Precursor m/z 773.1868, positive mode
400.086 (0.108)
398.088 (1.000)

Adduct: [2M+Na]+
Formula: C18H18ClN3O4
Precursor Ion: C36H36Cl2N6NaO8+
Instrument: Bruker timsTOF Pro 2
Collision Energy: 40 eV
Ccs: 261.4
